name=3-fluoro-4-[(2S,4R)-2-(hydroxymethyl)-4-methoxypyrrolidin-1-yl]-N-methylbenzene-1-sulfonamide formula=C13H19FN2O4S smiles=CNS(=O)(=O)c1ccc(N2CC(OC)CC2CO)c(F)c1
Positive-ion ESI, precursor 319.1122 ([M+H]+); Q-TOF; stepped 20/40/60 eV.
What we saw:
109.0455 11 C7H6F+
136.0565 31 C8H7FN+
148.0567 18 C9H7FN+
175.0800 22
269.0763 39 C12H14FN2O2S+
287.0866 14 C12H16FN2O3S+
301.1027 17 C13H18FN2O3S+
319.1130 100 C13H20FN2O4S+
